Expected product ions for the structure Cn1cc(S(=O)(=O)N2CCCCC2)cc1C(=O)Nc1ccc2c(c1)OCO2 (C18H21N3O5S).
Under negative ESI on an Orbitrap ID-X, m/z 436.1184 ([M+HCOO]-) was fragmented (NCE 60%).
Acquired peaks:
s [30-100%]:
227.086 [C10H15N2O2S-]; 148.044 [C5H10NO2S-]; 134.024 [C7H4NO2-]
m [5-30%]:
361.112; 271.076; 144.012 [C5H6NO2S-]; 143.004 [C5H5NO2S-]; 141.997 [C5H4NO2S-]; 132.009 [C7H2NO2-]; 94.029 [C5H4NO-]; 64.970 [HO2S-]; 63.962 [O2S-]
